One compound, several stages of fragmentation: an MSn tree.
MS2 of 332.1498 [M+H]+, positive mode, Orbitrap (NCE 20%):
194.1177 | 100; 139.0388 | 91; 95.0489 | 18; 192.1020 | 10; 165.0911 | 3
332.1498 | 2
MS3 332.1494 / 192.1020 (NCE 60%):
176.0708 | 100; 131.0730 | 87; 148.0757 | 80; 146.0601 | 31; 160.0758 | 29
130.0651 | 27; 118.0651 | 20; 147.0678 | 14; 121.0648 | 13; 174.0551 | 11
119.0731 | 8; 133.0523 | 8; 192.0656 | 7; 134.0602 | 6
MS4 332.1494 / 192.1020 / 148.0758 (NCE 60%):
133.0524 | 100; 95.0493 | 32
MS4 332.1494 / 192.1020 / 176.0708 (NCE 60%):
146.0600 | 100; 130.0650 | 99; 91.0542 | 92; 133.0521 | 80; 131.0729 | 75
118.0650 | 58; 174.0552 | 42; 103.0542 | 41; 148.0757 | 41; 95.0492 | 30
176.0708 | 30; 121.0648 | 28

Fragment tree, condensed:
C18H22NO5+, minus C7H8O3 gives C11H14NO2+, minus C2H4O gives C9H10NO+
C18H22NO5+, minus C7H8O3 gives C11H14NO2+, minus CH4 gives C10H10NO2+
formula: C18H21NO5
smiles: COc1cc2c(cc1OC)CN(C(C)c1ccc(C(=O)O)o1)CC2
